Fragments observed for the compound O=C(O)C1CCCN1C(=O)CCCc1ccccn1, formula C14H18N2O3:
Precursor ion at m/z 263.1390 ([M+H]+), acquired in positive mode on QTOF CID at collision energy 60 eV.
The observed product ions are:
65.039	33	C5H5+
70.066	25	C4H8N+
77.039	31	C6H5+
78.034	183	C5H4N+
80.050	28	C5H6N+
91.055	33	C7H7+
92.050	732	C6H6N+
94.064	22	C6H8N+
106.065	26	C7H8N+
118.066	85	C8H8N+
120.081	999	C8H10N+
Collision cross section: 157.3
